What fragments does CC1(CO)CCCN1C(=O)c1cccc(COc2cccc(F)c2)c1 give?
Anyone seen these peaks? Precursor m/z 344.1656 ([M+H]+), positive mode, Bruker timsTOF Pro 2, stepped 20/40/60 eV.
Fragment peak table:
large [30-100%]: 229.0669 [C14H10FO2+] 344.1664 [C20H23FNO3+] 118.0422 90.0469 [C7H6+]. medium [5-30%]: 98.0970 [C6H12N+] 326.1560 [C20H21FNO2+] 89.0391 [C7H5+]. small [0-5%]: 232.1339 215.1310 [C14H17NO+].
Ion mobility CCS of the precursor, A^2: 179.7
